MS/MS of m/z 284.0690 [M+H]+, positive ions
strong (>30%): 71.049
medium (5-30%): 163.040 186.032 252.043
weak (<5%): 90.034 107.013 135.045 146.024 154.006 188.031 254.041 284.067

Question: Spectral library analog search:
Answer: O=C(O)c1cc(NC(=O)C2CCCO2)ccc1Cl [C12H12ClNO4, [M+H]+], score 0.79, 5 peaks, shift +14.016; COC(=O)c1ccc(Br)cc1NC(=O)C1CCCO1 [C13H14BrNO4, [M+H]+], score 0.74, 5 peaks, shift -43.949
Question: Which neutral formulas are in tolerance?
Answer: C8H11F2N3O6 (+0.5 ppm), C13H14ClNO4 (+2.1 ppm), C7H14F4NO4P (+7.3 ppm); 39 CHNOPSFCl formulas within 10 ppm
Question: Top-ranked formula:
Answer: C13H14ClNO4
Question: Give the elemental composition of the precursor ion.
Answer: C13H15ClNO4+
Question: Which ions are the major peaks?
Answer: 252.043 C12H11ClNO3+; 186.032 C8H9ClNO2+; 163.040 C9H7O3+; 71.049 C4H7O+
Question: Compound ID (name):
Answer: methyl 4-chloro-3-(oxolane-2-amido)benzoate
Question: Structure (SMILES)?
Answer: COC(=O)c1ccc(Cl)c(NC(=O)C2CCCO2)c1
Question: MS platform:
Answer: Bruker timsTOF Pro 2
Question: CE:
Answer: 20/40/60 eV combined
Question: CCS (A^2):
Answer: 163.0
